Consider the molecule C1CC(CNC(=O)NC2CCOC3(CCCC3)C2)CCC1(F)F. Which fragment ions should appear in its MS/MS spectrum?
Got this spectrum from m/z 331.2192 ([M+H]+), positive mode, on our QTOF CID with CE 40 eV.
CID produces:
**high [> 30 %]** 74.061, 79.055, 93.070, 95.086, 110.097, 121.102, 130.103
**mid [5–30 %]** 173.109
CCS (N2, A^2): 183.1
